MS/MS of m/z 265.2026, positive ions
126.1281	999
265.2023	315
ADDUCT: [M+H]+
FORMULA: C14H24N4O
FRAGMENTS: 126.1281 C8H16N+
SMILES: Cc1cc(NC(=O)CN2CCCCCCC2)n(C)n1
NAME: 2-(azocan-1-yl)-N-(1,3-dimethyl-1H-pyrazol-5-yl)acetamide
INSTRUMENT: Bruker timsTOF Pro 2
COLLISION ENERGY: stepped 20/40/60 eV
CCS: 166.6
